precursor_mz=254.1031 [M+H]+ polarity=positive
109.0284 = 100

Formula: C12H15NO5
Fragments: 109.0284 C6H5O2+
Groups: carboxylic acid, amide, morpholine, furan
Smiles: o1ccc(C(=O)N2CCOC(CC(=O)O)C2)c1C
Name: 2-[4-(2-methylfuran-3-carbonyl)morpholin-2-yl]acetic acid
Instrument: Bruker timsTOF Pro 2
Collision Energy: 60 eV
Ccs: 150.6
